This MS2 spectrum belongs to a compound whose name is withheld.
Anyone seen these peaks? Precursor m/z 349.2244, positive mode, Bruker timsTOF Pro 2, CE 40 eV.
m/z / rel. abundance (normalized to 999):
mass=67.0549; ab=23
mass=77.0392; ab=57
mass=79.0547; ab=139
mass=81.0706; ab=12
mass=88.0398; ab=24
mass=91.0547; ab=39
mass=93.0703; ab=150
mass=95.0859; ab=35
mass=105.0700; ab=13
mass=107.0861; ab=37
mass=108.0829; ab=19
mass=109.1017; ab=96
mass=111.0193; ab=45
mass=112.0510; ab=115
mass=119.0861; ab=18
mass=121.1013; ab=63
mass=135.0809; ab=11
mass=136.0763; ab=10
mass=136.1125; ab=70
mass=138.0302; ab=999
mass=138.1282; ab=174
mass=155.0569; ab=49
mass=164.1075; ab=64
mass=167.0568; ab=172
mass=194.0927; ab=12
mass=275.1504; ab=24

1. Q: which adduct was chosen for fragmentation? [M+H]+
2. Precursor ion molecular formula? C18H29N4O3+
3. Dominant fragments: 167.0568 C6H7N4O2+; 138.1282 C9H16N+; 138.0302 C5H4N3O2+
4. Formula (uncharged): C18H28N4O3
5. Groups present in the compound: alcohol; urea; piperidine; pyrimidine
6. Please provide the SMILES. N1(C(=O)Nc2cc(OCC(C)C)ncn2)CCC(O)(C2CCC2)CC1
7. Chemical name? 4-cyclobutyl-4-hydroxy-N-[6-(2-methylpropoxy)pyrimidin-4-yl]piperidine-1-carboxamide
